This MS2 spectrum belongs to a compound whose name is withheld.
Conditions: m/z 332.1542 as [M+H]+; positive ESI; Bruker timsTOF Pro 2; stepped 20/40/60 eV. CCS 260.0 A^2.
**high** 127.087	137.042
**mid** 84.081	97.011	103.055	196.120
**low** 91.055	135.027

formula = C16H21N5OS
groups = urea; pyrrolidine; thiophene
smiles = O=C(NC1CCCc2sccc21)N1CCCC1Cn1ccnn1
name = (2S)-N-(4,5,6,7-tetrahydro-1-benzothiophen-4-yl)-2-[(1H-1,2,3-triazol-1-yl)methyl]pyrrolidine-1-carboxamide
